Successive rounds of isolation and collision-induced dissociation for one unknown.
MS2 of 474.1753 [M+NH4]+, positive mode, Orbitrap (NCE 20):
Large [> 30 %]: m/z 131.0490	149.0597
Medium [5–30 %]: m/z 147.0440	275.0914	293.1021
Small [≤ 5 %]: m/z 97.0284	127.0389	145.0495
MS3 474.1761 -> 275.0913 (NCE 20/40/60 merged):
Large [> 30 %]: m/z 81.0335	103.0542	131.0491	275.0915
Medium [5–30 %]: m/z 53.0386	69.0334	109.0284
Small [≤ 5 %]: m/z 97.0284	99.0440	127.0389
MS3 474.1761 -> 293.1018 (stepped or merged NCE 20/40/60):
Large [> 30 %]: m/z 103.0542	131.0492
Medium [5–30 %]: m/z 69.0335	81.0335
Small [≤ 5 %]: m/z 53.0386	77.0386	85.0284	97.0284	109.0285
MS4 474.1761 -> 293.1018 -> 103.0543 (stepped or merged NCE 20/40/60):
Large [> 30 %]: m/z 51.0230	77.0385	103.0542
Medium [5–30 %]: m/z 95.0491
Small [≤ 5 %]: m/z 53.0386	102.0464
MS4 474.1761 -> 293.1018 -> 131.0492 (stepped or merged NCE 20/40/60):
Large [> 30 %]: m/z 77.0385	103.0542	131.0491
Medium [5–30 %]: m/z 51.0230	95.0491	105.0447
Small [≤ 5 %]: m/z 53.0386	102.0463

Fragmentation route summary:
C24H28NO9+ -(C9H13NO4)-> C15H15O5+
C24H28NO9+ -(C9H11NO3)-> C15H17O6+ -(C7H10O6)-> C8H7+
C24H28NO9+ -(C9H11NO3)-> C15H17O6+ -(C6H10O5)-> C9H7O+
Give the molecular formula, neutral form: C24H24O9
Deduced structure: O=C(C=Cc1ccc(O)cc1)OCC1OC(OC(=O)C=Cc2ccccc2)C(O)C(O)C1O
